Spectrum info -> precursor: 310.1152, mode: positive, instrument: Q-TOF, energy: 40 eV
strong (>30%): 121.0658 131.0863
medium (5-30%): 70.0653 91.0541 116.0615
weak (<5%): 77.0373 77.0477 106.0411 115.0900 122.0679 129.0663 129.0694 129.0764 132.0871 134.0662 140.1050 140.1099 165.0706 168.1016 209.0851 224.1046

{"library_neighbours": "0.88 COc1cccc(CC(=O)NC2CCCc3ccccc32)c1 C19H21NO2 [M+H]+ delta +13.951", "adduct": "[M+Na]+", "neutral_mass": "287.1270", "formula": "C15H17N3O3", "fragments": "131.0863 C10H11+; 121.0658 C8H9O+; 91.0541 C7H7+", "diagnostic_ions": "91.0541 = benzyl/tropylium", "groups": "amide, methoxy, benzene ring, pyrazole", "smiles": "C=CCc1ccc(OCC(=O)Nc2cc[nH]n2)c(OC)c1"}
